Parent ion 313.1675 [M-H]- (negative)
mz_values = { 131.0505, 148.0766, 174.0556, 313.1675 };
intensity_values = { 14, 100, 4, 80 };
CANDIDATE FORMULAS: C17H22N4O2 (+1.6 ppm), C15H27N2O3P (-3.7 ppm), C12H22F4N4O (+5.7 ppm); 28 CHNOPSFCl formulas within 10 ppm
FORMULA: C17H22N4O2
NAME: 1-(4-hydroxy-2,3-dihydro-1H-inden-1-yl)-3-[5-methyl-1-(propan-2-yl)-1H-pyrazol-3-yl]urea
SMILES: Cc1cc(NC(=O)NC2CCc3c(O)cccc32)nn1C(C)C
INSTRUMENT: Bruker timsTOF Pro 2
COLLISION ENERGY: 20 eV
CCS: 181.4
